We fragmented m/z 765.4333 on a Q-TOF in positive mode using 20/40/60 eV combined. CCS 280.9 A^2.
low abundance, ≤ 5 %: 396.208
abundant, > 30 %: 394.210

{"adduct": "[2M+Na]+", "neutral_mass": "371.2209", "formula": "C21H29N3O3", "fragments": "394.210 C21H29N3NaO3+"}
